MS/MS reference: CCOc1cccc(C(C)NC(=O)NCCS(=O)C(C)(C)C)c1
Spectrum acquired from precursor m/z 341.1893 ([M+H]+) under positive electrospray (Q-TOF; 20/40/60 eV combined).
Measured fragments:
{"peak_mz": [77.006, 77.039, 91.054, 93.070, 94.032, 103.055, 121.065, 137.038, 149.097, 150.095, 193.101, 285.127], "height": [1.000, 0.135, 0.123, 0.159, 0.903, 0.203, 0.674, 0.481, 0.683, 0.759, 0.143, 0.512]}
